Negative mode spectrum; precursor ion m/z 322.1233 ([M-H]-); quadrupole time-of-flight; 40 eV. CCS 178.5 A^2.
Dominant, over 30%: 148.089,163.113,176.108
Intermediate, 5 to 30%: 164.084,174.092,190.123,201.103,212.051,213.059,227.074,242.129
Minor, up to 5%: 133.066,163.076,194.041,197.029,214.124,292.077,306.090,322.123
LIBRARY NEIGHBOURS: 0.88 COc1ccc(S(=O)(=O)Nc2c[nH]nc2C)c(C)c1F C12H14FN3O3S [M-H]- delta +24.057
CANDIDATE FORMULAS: C15H21N3O3S (+0.7 ppm), C18H17F4N (+2.7 ppm), C14H26ClNO3S (-5.0 ppm), C12H25N3O3S2 (-9.8 ppm); 42 CHNOPSFCl formulas within 10 ppm
FORMULA: C15H21N3O3S
SMILES: COc1cc(C)c(S(=O)(=O)Nc2c[nH]nc2C)cc1C(C)C
NAME: 4-methoxy-2-methyl-N-(3-methyl-1H-pyrazol-4-yl)-5-(propan-2-yl)benzene-1-sulfonamide
